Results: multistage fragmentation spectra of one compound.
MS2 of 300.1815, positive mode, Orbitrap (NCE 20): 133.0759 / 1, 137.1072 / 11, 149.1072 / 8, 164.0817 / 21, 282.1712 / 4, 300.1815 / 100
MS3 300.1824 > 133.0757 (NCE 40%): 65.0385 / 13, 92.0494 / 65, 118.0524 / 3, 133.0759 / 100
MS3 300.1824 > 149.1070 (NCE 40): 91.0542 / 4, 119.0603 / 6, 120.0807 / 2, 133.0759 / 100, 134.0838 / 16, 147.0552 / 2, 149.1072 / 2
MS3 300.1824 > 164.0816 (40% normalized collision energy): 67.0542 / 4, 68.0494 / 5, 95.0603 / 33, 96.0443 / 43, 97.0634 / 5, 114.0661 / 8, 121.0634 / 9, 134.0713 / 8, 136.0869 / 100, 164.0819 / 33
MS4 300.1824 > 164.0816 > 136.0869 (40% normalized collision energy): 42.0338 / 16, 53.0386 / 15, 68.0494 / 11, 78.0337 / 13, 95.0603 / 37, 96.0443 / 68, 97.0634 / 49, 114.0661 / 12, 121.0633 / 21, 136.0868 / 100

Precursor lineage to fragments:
C16H22N5O+ -(C8H13N3O)-> C8H9N2+
C16H22N5O+ -(C7H9N3O)-> C9H13N2+
C16H22N5O+ -(C8H12N2)-> C8H10N3O+ -(CO)-> C7H10N3+
ADDUCT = [M+H]+
FORMULA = C16H21N5O
SMILES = C1(C(=O)Nc2ccccc2N(C)C)CCc2nc(C)nn2C1
